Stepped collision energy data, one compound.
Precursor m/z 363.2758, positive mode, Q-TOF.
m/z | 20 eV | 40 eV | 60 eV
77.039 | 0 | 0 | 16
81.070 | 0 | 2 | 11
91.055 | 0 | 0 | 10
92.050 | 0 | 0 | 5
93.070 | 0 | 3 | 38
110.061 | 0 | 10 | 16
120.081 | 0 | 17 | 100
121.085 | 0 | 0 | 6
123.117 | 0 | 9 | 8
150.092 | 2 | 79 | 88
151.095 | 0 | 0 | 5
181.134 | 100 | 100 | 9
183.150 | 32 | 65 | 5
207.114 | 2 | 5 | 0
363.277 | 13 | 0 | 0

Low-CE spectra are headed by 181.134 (C10H17N2O+); high-CE spectra are headed by 120.081 (C8H10N+).
{"adduct": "[M+H]+", "formula": "C20H34N4O2", "smiles": "CC1(C)CC(NC(=O)N(C)Cc2ncc(C)c(OC)c2C)CC(C)(C)N1"}
